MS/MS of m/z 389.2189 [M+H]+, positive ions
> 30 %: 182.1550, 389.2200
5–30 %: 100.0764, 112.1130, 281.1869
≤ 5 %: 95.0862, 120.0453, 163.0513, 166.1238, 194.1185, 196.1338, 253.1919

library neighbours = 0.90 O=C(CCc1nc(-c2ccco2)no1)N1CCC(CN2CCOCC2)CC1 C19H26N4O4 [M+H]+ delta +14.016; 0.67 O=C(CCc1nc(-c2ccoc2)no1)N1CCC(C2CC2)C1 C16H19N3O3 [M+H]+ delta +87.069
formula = C20H28N4O4
fragments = 182.1550 C11H20NO+; 112.1130 C7H14N+; 100.0764 C5H10NO+
diagnostic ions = 100.0764 = methylene-morpholinium
smiles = O=C(CCc1nc(-c2ccco2)no1)N1CCC(CCN2CCOCC2)CC1
instrument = Bruker timsTOF Pro 2
collision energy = 20/40/60 eV combined
ccs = 186.4
